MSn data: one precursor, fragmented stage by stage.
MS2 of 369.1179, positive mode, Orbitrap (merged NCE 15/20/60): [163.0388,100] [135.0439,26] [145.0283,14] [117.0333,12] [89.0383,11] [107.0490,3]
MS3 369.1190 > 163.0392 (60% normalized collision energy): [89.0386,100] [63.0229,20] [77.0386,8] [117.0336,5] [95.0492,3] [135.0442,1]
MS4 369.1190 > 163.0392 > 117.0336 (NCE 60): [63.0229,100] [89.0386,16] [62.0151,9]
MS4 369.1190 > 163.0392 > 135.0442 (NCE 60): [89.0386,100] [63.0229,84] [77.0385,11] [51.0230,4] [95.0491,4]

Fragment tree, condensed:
C17H21O9+ -(C8H14O6)-> C9H7O3+ -(CH2O2)-> C8H5O+
C17H21O9+ -(C8H14O6)-> C9H7O3+ -(CO)-> C8H7O2+
{"adduct": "[M+H]+", "formula": "C17H20O9", "class": "Organic oxygen compounds > Organooxygen compounds > Alcohols and polyols", "np_class": "Shikimates and Phenylpropanoids / Phenylpropanoids (C6-C3)", "smiles": "COC(=O)C1(O)CC(O)C(O)C(OC(=O)C=Cc2ccc(O)c(O)c2)C1"}
